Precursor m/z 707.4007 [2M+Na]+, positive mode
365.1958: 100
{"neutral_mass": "342.2056", "formula": "C19H26N4O2", "instrument": "Bruker timsTOF Pro 2", "collision_energy": "40 eV", "ccs": "260.6"}
